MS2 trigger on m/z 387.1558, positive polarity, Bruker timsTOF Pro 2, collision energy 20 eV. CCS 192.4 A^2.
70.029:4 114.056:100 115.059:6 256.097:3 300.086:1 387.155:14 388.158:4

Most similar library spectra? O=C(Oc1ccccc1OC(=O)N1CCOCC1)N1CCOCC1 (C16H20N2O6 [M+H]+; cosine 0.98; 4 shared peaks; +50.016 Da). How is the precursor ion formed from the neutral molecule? [M+H]+. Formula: C20H22N2O6. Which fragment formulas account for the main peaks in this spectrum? 114.056 C5H8NO2+, 70.029 C3H4NO+. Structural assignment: O=C(Oc1cc2ccccc2cc1OC(=O)N1CCOCC1)N1CCOCC1.
